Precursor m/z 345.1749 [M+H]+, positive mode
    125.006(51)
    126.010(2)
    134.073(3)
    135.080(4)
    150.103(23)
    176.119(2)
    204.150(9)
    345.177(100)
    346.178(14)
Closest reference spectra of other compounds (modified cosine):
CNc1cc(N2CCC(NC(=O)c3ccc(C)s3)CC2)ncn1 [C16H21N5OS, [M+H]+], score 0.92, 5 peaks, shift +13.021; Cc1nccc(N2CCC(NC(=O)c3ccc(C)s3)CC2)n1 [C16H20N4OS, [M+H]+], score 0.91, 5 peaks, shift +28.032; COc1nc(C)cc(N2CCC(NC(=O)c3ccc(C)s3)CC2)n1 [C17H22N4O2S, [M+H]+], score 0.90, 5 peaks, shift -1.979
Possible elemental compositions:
C18H24N4OS (+1.6 ppm), C20H22F2N2O (-7.0 ppm), C15H20N8O2 (-9.6 ppm); 50 CHNOPSFCl formulas within 10 ppm
Anyone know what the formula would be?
C18H24N4OS
Can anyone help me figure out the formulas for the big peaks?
204.150 C12H18N3+, 150.103 C8H12N3+, 125.006 C6H5OS+
Structure, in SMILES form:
Cc1ccc(C(=O)NC2CCN(c3cc(C(C)C)ncn3)CC2)s1
Instrument:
Bruker timsTOF Pro 2
Collision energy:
stepped 20/40/60 eV
Collision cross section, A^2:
190.8
